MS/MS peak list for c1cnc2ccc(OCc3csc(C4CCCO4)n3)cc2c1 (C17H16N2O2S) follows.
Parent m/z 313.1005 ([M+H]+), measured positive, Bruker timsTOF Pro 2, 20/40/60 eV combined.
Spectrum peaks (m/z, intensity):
strong (>30%): 313.1011 146.0605 168.0481
medium (5-30%): 71.0499 117.0577 183.0682 154.0656 182.0604
weak (<5%): 214.0329 216.0478 215.0401 150.0379
